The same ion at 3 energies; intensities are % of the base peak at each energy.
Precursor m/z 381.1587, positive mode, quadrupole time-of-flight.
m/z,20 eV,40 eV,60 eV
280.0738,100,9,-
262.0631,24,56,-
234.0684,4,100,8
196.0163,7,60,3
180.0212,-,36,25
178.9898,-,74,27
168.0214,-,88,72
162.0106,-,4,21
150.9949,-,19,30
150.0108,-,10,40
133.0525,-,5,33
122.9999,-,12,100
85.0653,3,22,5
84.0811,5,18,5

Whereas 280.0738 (C14H15ClNO3+) is the most intense fragment under gentle conditions, 122.9999 (C7H4Cl+) prevails under harsh ones.
Q: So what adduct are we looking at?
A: [M+H]+
Q: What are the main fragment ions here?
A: 280.0738 C14H15ClNO3+; 262.0631 C14H13ClNO2+; 234.0684 C13H13ClNO+; 196.0163 C9H7ClNO2+; 180.0212 C9H7ClNO+; 178.9898 C9H4ClO2+; 168.0214 C8H7ClNO+; 162.0106 C9H5ClN+
Q: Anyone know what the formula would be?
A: C19H25ClN2O4
Q: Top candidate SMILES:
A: CC1(CO)CCN1C(=O)Cc1c(Cl)cccc1C(=O)N1CCC1(C)CO
